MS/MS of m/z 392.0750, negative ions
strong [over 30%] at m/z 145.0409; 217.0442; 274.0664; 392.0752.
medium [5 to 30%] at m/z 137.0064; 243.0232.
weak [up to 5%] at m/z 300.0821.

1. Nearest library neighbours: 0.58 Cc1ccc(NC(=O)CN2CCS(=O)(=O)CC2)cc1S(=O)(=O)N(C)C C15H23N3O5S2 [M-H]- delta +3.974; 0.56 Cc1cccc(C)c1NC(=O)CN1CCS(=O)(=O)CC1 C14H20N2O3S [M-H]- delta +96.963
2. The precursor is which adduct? [M-H]-
3. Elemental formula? C17H19N3O4S2
4. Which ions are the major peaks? 274.0664 C13H12N3O2S-; 243.0232 C12H7N2O2S-; 217.0442 C11H9N2OS-
5. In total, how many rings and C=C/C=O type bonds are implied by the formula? 10
6. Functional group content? amide, sulfone, benzene ring, thiazole
7. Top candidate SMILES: CN(C(=O)Cc1csc(NC(=O)c2ccccc2)n1)C1CCS(=O)(=O)C1
8. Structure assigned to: N-(4-{[(1,1-dioxo-1lambda6-thiolan-3-yl)(methyl)carbamoyl]methyl}-1,3-thiazol-2-yl)benzamide
9. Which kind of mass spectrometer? Bruker timsTOF Pro 2
10. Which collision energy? stepped 20/40/60 eV
11. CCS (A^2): 189.6
